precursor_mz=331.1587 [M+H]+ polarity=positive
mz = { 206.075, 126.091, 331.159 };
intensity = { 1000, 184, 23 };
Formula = C17H22N4OS
Fragments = 206.075 C10H12N3S+, 126.091 C7H12NO+
Smiles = Cc1cc(C)cc(-c2nnc(NC(=O)CCC3CCNC3)s2)c1
Instrument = Orbitrap ID-X
Collision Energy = 15% (normalized)
